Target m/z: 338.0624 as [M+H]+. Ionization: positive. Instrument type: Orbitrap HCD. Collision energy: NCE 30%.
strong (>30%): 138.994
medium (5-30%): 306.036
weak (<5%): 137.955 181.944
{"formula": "C16H16ClNO3S"}
